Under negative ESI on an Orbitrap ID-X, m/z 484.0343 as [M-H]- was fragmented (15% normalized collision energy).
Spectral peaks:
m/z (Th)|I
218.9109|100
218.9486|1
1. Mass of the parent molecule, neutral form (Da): 485.0409
2. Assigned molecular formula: C22H20BrN3O3S
3. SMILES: CC(=NNS(=O)(=O)c1ccc(Br)cc1)c1ccc(NC(=O)c2ccccc2C)cc1
